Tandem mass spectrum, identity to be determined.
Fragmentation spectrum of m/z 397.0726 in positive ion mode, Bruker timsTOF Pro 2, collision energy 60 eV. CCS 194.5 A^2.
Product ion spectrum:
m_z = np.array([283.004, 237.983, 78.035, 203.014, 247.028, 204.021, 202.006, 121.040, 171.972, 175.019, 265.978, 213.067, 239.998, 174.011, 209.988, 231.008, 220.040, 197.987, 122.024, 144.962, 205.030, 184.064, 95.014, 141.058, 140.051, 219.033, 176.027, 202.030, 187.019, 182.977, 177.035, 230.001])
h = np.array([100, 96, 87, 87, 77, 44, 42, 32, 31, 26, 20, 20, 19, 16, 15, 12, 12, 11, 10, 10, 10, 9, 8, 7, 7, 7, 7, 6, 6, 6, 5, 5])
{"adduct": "[M+H]+", "fragments": "283.004 C12H9Cl2N2O2+; 237.983 C11H6Cl2NO+; 78.035 C5H4N+", "formula": "C18H18Cl2N2O4", "smiles": "CC(C)(CCC(=O)O)NC(=O)c1ccc(Oc2cccc(Cl)c2Cl)nc1"}
